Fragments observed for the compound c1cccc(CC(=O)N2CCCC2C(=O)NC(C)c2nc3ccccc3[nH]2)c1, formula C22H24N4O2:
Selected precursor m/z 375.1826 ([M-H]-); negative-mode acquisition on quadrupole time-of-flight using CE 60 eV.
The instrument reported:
DOMINANT, > 30 %:
143.062 [C9H7N2-], 113.072 [C5H9N2O-]
INTERMEDIATE, 5–30 %:
160.089 [C9H10N3-], 117.046 [C7H5N2-]
MINOR, ≤ 5 %:
117.035 [C8H5O-], 111.056 [C5H7N2O-], 257.140 [C14H17N4O-]
CCS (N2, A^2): 194.6
